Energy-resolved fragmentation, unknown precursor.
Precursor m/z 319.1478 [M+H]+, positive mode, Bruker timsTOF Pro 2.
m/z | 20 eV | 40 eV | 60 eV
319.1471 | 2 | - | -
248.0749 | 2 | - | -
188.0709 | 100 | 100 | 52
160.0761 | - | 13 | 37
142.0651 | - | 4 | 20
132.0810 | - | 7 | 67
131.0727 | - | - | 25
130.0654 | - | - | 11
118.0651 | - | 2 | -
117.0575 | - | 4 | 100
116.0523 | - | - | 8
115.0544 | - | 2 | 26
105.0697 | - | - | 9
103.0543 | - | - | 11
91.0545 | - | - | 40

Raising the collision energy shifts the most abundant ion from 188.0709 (C11H10NO2+) to 117.0575 (C8H7N+).
Q: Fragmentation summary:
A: 188.0709 C11H10NO2+, 160.0761 C10H10NO+, 142.0651 C10H8N+, 132.0810 C9H10N+, 131.0727 C9H9N+, 130.0654 C9H8N+, 117.0575 C8H7N+, 115.0544 C9H7+
Q: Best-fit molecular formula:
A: C17H22N2O2S
Q: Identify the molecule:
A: 1-methyl-6-(2-propyl-1,3-thiazolidine-3-carbonyl)-1,2,3,4-tetrahydroquinolin-2-one
Q: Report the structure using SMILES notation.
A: CCCC1SCCN1C(=O)c1ccc2c(c1)CCC(=O)N2C
